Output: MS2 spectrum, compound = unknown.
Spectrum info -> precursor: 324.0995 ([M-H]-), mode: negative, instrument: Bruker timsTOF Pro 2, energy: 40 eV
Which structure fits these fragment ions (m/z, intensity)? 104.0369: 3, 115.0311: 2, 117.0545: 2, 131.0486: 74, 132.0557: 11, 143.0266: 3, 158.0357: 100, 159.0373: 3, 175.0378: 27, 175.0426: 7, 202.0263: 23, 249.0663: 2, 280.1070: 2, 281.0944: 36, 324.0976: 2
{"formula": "C17H15N3O4", "smiles": "COC(C(=O)Nc1cccc(-c2noc(=O)[nH]2)c1)c1ccccc1"}
